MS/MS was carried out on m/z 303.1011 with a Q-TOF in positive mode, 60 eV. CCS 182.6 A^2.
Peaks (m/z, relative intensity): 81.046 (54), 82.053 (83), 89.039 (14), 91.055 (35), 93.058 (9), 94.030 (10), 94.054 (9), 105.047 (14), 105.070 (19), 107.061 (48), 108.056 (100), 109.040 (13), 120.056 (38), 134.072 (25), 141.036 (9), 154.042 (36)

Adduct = [M+H]+
Formula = C15H15ClN4O
Smiles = Cc1ccc(Cl)c(NCc2cc(-c3cnn(C)c3)no2)c1
Name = 2-chloro-5-methyl-N-{[3-(1-methyl-1H-pyrazol-4-yl)-1,2-oxazol-5-yl]methyl}aniline
